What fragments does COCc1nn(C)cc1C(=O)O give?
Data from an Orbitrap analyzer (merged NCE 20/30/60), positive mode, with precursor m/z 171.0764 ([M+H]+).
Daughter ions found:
42.0337 / 5 | 45.0333 / 19 | 52.0305 / 4 | 54.0336 / 3 | 55.0414 / 5 | 56.0492 / 2 | 68.0491 / 7 | 95.0600 / 100 | 109.0394 / 2 | 121.0393 / 3 | 127.0500 / 2 | 139.0500 / 10 | 171.0764 / 91
